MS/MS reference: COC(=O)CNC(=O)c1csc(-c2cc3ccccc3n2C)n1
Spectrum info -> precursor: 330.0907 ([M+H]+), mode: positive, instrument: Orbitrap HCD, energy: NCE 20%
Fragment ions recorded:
213.0480;3 C12H9N2S+
259.0530;100
270.0691;68 C14H12N3OS+
284.0849;7 C15H14N3OS+
298.0643;8 C15H12N3O2S+
312.0798;3 C16H14N3O2S+
330.0903;60 C16H16N3O3S+
